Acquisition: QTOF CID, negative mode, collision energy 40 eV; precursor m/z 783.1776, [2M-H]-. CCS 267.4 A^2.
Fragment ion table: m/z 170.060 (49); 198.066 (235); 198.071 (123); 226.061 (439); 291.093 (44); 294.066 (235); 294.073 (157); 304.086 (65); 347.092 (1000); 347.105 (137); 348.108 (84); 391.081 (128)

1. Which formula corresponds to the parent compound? C20H13FN4O4
2. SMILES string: O=C1CCC2(C(=O)O)N1c1ccccc1-c1nc(=O)c(-c3ccc(F)cc3)nn12
